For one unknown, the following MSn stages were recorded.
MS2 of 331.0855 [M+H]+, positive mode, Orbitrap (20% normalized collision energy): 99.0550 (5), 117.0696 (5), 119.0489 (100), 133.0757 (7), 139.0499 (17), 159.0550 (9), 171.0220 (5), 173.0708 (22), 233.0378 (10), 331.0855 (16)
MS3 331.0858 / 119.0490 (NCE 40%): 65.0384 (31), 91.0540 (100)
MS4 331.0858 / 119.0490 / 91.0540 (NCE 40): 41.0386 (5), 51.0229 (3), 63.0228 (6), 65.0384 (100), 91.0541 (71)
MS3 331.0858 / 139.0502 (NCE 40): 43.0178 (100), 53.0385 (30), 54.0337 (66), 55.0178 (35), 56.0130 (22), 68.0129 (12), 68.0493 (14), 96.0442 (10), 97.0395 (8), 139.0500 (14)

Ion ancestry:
C15H15N4O3S+, minus C9H8N2OS gives C6H7N2O2+
Give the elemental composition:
C15H14N4O3S
Structure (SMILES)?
Cc1cc(NC(=O)CSc2nnc(-c3ccccc3C)o2)no1
